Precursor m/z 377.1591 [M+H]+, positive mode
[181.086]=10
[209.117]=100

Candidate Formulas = C20H24O7 (-1.0 ppm), C17H24F3N2O2P (-2.5 ppm), C19H27F3S2 (+3.2 ppm), C12H22FN8O3P (-4.9 ppm); 55 CHNOPSFCl formulas within 5 ppm
Formula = C20H24O7
Smiles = COc1cc(C(=O)O)ccc1OC(C)Cc1cc(OC)c(OC)c(OC)c1
Instrument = Orbitrap ID-X
Collision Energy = NCE 20/30/60 merged
